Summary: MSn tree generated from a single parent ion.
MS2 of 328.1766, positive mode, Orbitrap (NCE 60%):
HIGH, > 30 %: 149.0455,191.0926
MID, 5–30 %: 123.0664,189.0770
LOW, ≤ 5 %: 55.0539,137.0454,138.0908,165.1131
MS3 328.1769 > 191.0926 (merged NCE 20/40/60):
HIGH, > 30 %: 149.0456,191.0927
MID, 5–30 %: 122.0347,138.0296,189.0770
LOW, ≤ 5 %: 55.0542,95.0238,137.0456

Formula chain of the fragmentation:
C17H22N5O2+ -(C8H11NO)-> C9H11N4O+
adduct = [M+H]+
formula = C17H21N5O2
smiles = COc1ccc(C)cc1NC(=O)Nc1cnc(N2CCCC2)nc1
